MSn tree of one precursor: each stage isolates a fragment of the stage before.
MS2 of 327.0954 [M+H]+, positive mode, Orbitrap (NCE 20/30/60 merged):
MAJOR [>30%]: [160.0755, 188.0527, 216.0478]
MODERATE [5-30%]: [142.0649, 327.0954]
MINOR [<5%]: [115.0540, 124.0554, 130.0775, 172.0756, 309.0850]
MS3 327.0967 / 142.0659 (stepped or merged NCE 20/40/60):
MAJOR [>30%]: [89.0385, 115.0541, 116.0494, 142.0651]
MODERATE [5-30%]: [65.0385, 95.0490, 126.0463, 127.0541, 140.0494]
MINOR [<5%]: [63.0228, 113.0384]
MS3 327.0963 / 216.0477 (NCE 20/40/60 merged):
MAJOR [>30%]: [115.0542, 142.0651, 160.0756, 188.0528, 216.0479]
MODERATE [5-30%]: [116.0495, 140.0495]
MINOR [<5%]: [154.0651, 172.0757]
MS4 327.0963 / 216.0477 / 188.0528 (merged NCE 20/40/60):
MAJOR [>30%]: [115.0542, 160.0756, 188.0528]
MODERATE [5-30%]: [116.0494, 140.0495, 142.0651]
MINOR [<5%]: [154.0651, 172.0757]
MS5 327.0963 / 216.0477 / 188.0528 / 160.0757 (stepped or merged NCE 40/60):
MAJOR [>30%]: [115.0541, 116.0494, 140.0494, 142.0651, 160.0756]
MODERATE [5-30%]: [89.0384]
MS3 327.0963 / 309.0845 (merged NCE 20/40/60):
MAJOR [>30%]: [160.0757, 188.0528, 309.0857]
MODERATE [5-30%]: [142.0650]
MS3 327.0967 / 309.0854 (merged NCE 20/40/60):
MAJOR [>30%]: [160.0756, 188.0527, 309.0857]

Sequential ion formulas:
C18H16FN2OS+, minus C6H6FN gives C12H10NOS+, minus CO gives C11H10NS+
C18H16FN2OS+, minus H2O gives C18H14FN2S+
C18H16FN2OS+, minus H2O gives C18H14FN2S+
formula	C18H15FN2OS
smiles	Cc1cc(SCC(=O)Nc2ccccc2F)nc2ccccc12
